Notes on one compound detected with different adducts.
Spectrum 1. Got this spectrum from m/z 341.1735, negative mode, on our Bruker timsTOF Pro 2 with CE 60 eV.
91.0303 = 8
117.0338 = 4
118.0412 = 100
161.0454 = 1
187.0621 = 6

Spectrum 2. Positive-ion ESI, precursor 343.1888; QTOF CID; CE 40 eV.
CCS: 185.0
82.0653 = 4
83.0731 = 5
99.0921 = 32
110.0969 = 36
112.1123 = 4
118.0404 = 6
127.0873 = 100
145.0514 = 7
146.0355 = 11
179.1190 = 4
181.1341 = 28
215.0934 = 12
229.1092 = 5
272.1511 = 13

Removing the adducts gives 342.1808 from 341.1735 as [M-H]-, 342.1815 from 343.1888 as [M+H]+.
1. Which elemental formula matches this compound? C17H22N6O2
2. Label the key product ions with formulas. from the [M+H]+ precursor, 272.1511 C14H18N5O+; 181.1341 C10H17N2O+; 127.0873 C6H11N2O+; 110.0969 C7H12N+; 99.0921 C5H11N2+
3. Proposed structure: CN1CCC(N2CCC(NC(=O)c3ccc4nc[nH]c4n3)CC2)C1=O
